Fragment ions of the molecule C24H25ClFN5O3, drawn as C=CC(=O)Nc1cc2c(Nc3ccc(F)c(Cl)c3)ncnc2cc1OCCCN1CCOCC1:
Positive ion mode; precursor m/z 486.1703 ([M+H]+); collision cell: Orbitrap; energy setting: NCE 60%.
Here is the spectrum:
Intense (over 30%)	128.1069 [C7H14NO+], 100.0755 [C5H10NO+]
Faint (up to 5%)	70.0649 [C4H8N+]
